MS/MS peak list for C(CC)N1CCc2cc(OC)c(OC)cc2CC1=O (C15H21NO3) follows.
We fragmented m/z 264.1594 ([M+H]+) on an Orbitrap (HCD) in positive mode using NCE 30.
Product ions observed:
Peak m/z:
264.160, 236.164, 205.087, 179.106, 177.091, 165.091, 164.083, 72.080
rel. int.:
978, 806, 78, 598, 334, 505, 79, 1000
annotation:
C15H22NO3+, C14H22NO2+, C12H13O3+, C11H15O2+, C11H13O2+, C10H13O2+, C10H12O2+, C4H10N+
